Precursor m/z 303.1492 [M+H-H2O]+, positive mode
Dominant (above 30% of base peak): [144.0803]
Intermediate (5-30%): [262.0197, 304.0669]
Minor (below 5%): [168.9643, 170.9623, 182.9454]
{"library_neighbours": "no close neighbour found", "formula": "C20H20N2O2", "fragments": "144.0803 C10H10N+", "smiles": "O=C(CCC(=O)c1ccccc1)NCCc1c[nH]c2ccccc12", "instrument": "Orbitrap ID-X", "collision_energy": "NCE 30%"}
